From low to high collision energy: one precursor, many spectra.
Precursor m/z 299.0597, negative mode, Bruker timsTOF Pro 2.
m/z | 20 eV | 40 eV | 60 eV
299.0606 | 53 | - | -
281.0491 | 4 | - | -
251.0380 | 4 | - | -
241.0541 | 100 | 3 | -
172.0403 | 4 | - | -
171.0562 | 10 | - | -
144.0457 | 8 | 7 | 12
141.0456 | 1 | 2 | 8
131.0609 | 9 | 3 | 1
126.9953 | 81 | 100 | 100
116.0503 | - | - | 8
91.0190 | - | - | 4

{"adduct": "[M-H]-", "fragments": "144.0457 C9H6NO-; 126.9953 C6H4ClO-", "formula": "C16H13ClN2O2", "smiles": "N#CCc1ccccc1NC(=O)COc1cccc(Cl)c1"}
